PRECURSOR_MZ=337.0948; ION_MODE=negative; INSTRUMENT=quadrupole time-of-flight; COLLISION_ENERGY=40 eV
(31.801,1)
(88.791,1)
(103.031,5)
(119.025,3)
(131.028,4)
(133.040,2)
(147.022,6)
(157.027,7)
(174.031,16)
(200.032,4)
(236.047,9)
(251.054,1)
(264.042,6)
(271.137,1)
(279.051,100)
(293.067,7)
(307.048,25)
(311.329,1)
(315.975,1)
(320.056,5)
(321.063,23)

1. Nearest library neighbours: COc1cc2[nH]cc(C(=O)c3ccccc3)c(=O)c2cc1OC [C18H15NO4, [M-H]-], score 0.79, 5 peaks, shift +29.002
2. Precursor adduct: [M-H]-
3. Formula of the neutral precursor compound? C17H14N4O4
4. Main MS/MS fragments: 321.063 C16H9N4O4-; 307.048 C15H7N4O4-; 293.067 C15H9N4O3-; 279.051 C14H7N4O3-; 103.031 C6H3N2-
5. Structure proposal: COc1ccc(-c2noc(-c3cccc4[nH]c(=O)[nH]c34)n2)cc1OC
6. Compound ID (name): 4-[3-(3,4-dimethoxyphenyl)-1,2,4-oxadiazol-5-yl]-2,3-dihydro-1H-1,3-benzodiazol-2-one
